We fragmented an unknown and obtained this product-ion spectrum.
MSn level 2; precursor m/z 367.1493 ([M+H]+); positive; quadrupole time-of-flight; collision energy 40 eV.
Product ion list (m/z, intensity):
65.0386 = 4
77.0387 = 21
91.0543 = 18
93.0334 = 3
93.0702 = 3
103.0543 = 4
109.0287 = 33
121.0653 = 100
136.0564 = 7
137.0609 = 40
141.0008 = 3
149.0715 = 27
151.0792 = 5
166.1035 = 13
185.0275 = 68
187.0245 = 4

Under [M+H]+, neutral M equals 367.1493 - 1.0073 = 366.1420 Da.
Mass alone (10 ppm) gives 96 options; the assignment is C18H23FN2O3S, error +1.9 ppm, RDBE 8.
Top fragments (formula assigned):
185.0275 C8H9O3S+, loss of C10H15FN2
166.1035 C10H13FN+, loss of C8H11NO3S
136.0564 C8H7FN+, loss of C10H17NO3S
121.0653 C8H9O+, loss of C10H15FN2O2S
103.0543 C8H7+, loss of C10H17FN2O3S
93.0334 C6H5O+, loss of C12H19FN2O2S
91.0543 C7H7+, loss of C11H17FN2O3S; benzyl/tropylium
77.0387 C6H5+, loss of C12H19FN2O3S; phenyl
65.0386 C5H5+, loss of C13H19FN2O3S
Bond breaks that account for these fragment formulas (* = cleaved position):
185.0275 *S(=O)(=O)c1ccc(OCC)cc1
166.1035 *CC(c1cccc(F)c1)N(C)C
121.0653 *c1ccc(OCC)cc1
93.0334 *Oc1ccc(*)cc1
Result: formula C18H23FN2O3S, SMILES CCOc1ccc(S(=O)(=O)NCC(c2cccc(F)c2)N(C)C)cc1
